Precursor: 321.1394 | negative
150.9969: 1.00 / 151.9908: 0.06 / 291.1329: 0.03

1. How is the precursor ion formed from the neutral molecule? [M-H]-
2. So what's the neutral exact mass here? 322.1463
3. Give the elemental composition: C15H22N4O2S
4. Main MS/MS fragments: 151.9908 C5H2N3OS-, 150.9969 C6H3N2OS-
5. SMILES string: CN1C2CCC1CN(C(=O)Nc1nc3c(s1)COCC3)CC2
6. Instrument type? Bruker timsTOF Pro 2
7. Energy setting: 40 eV
8. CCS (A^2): 182.3
